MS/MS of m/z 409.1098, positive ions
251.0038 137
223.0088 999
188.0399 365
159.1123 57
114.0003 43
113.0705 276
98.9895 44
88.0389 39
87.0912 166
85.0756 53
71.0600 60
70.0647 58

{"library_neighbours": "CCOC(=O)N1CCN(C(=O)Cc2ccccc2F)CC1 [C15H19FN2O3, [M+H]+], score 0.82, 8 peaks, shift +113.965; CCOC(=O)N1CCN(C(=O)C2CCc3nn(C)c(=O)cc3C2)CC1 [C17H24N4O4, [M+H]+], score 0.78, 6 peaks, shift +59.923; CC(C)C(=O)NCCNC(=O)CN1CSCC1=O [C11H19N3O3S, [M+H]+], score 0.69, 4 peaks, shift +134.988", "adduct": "[M+H]+", "neutral_mass": "408.1023", "formula": "C18H21ClN4O3S", "precursor_ion": "C18H22ClN4O3S+", "smiles": "CCOC(=O)N1CCN(C(=O)Cc2csc(Nc3cccc(Cl)c3)n2)CC1", "instrument": "Orbitrap ID-X", "collision_energy": "NCE 60%"}
